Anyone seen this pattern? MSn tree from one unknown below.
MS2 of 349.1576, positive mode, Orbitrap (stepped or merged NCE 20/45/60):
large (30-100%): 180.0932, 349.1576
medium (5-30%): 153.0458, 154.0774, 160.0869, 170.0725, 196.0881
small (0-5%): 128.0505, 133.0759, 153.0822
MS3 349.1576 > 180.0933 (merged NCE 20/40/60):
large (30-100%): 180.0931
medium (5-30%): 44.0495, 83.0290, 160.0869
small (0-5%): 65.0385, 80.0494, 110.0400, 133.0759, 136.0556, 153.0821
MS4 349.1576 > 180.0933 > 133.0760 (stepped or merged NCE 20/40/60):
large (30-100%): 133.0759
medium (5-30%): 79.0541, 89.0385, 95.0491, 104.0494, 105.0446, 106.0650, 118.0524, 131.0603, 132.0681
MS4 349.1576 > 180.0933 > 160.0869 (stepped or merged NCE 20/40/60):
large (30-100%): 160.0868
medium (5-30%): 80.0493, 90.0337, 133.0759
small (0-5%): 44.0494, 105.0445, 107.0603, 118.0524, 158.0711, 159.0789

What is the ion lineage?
C16H19F2N6O+ -(C7H8FN3O)-> C9H11FN3+ -(CH2FN)-> C8H9N2+
C16H19F2N6O+ -(C7H8FN3O)-> C9H11FN3+ -(FH)-> C9H10N3+
Adduct: [M+H]+
Formula: C16H18F2N6O
Smiles: Cc1nc(N2CCN(c3ncnc(C4CC4)c3F)CC2)[nH]c(=O)c1F
Name: 2-[4-(6-cyclopropyl-5-fluoropyrimidin-4-yl)piperazin-1-yl]-5-fluoro-6-methyl-3,4-dihydropyrimidin-4-one
